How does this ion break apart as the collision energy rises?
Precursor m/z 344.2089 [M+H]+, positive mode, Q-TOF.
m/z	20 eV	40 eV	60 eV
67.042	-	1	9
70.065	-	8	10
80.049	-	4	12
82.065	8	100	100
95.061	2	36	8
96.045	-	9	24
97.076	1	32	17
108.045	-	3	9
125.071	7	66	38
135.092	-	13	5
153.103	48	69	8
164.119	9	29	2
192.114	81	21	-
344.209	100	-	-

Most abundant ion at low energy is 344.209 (C18H26N5O2+); at high energy it is 82.065 (C5H8N+).
Formula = C18H25N5O2
Name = {[4-({1-[(3-cyclopropyl-1,2,4-oxadiazol-5-yl)methyl]pyrrolidin-3-yl}oxy)pyridin-2-yl]methyl}dimethylamine
Smiles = o1nc(C2CC2)nc1CN1CCC(Oc2ccnc(CN(C)C)c2)C1
